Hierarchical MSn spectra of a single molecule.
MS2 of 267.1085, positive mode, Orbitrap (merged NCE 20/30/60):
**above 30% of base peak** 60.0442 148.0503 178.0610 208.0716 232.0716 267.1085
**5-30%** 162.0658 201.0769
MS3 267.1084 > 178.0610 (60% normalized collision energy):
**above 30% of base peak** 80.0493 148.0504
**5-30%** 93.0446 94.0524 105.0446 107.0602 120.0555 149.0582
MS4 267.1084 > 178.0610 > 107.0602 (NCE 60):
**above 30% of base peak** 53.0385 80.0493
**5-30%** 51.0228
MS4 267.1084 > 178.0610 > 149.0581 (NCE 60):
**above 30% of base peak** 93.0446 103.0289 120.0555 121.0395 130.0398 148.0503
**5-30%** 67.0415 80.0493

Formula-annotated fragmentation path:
C11H15N4O4+ -(C3H7NO2)-> C8H8N3O2+ -(CHO)-> C7H7N3O+
Which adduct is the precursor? [M+H]+. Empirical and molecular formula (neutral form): C11H14N4O4. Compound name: Forodesine. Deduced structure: O=c1nc[nH]c2c(C3NC(CO)C(O)C3O)c[nH]c12.
